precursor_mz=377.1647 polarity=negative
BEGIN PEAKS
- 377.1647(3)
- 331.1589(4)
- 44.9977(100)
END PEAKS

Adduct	[M+HCOO]-
Formula	C17H24N4OS
Fragments	331.1589 C17H23N4OS-
Neutral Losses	CH2O2 (formic acid from the adduct) to 331.1589
Smiles	C1CN(c2ncnc3sc(CC)cc23)CC1C(=O)NC(C)(C)C
Name	N-tert-butyl-1-{6-ethylthieno[2,3-d]pyrimidin-4-yl}pyrrolidine-3-carboxamide
Instrument	Orbitrap ID-X
Collision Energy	15% (normalized)
